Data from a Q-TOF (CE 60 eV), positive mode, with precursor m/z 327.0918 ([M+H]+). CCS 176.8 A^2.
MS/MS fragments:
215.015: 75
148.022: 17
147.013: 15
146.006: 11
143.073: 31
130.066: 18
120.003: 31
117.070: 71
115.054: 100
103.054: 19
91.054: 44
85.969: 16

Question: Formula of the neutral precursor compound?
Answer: C16H14N4O2S
Question: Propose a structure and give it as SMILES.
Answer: Cc1cc(C(=O)Nc2nnc(C3(c4ccccc4)CC3)s2)no1
Question: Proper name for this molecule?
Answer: 5-methyl-N-[5-(1-phenylcyclopropyl)-1,3,4-thiadiazol-2-yl]-1,2-oxazole-3-carboxamide
